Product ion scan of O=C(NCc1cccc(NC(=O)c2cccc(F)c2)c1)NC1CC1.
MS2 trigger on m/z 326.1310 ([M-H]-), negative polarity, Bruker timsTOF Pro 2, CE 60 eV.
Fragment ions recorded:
75.0247 (100%)
95.0306 (87%)
118.0296 (10%)
145.0413 (5%)
Ion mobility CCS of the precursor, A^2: 180.2
